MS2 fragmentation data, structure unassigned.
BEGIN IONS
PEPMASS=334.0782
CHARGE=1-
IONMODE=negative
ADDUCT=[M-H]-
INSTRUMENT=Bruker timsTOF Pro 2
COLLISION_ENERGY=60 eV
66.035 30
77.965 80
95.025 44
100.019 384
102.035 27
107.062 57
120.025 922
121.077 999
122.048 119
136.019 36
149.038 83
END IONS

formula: C14H14FN5O2S
groups: aniline nitrogen; sulfonamide; benzene ring; pyrazole; aryl fluoride
smiles: Cn1nc(C2CC2)cc1S(=O)(=O)Nc1n[nH]c2cccc(F)c12
